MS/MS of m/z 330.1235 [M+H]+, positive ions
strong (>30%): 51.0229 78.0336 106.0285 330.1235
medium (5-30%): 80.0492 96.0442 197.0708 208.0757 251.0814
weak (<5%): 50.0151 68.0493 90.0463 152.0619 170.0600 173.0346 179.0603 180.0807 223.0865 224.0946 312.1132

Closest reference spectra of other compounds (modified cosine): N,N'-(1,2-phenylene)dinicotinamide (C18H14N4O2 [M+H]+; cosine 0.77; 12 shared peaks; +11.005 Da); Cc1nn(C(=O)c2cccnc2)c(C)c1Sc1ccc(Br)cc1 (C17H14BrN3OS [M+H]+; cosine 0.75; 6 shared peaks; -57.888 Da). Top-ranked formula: C20H15N3O2. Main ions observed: 251.0814 C15H11N2O2+, 208.0757 C14H10NO+, 197.0708 C12H9N2O+, 180.0807 C13H10N+, 179.0603 C12H7N2+, 106.0285 C6H4NO+, 80.0492 C5H6N+, 78.0336 C5H4N+. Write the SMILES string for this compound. O=C(Nc1ccc(N2Cc3ccccc3C2=O)cc1)c1cccnc1. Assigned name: N-[4-(1-oxo-1,3-dihydro-2H-isoindol-2-yl)phenyl]nicotinamide. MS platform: Orbitrap ID-X, MSn scans merged into one pseudo-MS2. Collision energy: merged NCE 20/40/60.
